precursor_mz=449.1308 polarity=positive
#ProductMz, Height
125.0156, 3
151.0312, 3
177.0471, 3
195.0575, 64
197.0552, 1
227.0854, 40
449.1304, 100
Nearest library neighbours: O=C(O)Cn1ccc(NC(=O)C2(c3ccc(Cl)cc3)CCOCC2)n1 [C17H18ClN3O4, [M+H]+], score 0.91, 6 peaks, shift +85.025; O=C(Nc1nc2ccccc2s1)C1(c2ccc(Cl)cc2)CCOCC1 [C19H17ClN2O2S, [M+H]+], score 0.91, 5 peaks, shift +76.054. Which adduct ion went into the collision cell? [M+H]+. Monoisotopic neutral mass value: 448.1224. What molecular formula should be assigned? C22H25ClN2O4S. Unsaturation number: 11. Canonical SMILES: CNS(=O)(=O)c1cccc2c1CCN(C(=O)C1(c3ccccc3Cl)CCOCC1)C2. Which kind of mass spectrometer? Bruker timsTOF Pro 2. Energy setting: 20 eV. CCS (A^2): 196.4.
